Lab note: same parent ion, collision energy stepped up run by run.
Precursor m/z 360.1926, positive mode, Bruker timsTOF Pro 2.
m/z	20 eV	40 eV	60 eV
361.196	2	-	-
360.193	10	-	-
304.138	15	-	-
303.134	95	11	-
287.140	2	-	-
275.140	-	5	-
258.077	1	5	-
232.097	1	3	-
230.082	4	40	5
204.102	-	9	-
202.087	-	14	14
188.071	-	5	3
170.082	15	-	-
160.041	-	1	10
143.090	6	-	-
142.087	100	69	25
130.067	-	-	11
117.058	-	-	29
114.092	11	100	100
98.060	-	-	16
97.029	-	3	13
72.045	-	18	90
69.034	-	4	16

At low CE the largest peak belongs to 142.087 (C7H12NO2+); by high CE, 114.092 (C6H12NO+) is largest.
{"adduct": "[M+H]+", "formula": "C19H25N3O4", "smiles": "N(C(=O)c1ccc(C)c(NC(=O)C2CCC(C(=O)N(C)C)O2)c1)C1CC1"}
